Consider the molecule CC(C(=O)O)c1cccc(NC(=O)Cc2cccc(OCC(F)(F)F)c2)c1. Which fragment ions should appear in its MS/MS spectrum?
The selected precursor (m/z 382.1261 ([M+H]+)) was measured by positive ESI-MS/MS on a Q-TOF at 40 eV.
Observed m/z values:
m/e:
103.055; 120.081; 189.053; 336.121
Int.:
38; 953; 999; 131
CCS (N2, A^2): 187.9
